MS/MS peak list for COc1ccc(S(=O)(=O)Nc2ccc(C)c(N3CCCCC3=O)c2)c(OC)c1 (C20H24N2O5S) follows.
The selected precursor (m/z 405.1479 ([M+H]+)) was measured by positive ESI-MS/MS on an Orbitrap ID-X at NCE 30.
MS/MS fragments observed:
large: 153.0546,201.0217 [C8H9O4S+],203.1181 [C12H15N2O+],204.1259 [C12H16N2O+] | medium: 109.0648 [C7H9O+],187.1231 [C12H15N2+],219.0324,219.1495,267.0800 [C12H15N2O3S+],405.1479 [C20H25N2O5S+] | small: 125.0597 [C7H9O2+],137.0597 [C8H9O2+],138.0676 [C8H10O2+],161.0712 [C9H9N2O+],175.1232 [C11H15N2+],189.1024 [C11H13N2O+],219.1128
